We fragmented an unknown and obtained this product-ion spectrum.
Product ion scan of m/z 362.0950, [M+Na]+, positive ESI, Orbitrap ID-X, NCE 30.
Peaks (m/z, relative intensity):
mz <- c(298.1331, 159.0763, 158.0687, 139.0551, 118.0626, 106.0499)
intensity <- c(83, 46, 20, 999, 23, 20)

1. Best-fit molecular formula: C15H18FN3O3S
2. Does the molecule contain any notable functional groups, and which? sulfone, methoxy, benzene ring, aryl fluoride
3. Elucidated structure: COc1ccc(CS(=O)(=O)c2nnc3n2CCCCC3)cc1F
